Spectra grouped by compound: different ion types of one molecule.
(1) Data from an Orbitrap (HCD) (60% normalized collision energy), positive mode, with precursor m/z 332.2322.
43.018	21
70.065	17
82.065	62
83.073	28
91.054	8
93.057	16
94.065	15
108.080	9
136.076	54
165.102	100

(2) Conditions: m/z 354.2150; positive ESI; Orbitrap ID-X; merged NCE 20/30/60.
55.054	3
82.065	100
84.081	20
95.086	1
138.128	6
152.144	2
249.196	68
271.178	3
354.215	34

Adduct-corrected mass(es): 331.2249 from 332.2322 as [M+H]+; 331.2258 from 354.2150 as [M+Na]+.
1. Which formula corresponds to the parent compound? C19H29N3O2
2. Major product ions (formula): from the [M+H]+ precursor, 165.102 C9H13N2O+, 136.076 C8H10NO+, 83.073 C5H9N+, 82.065 C5H8N+, 43.018 C2H3O+
3. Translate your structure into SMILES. Cc1cc(C2CCCN2CC(=O)N2CCCC3CCCCC32)no1
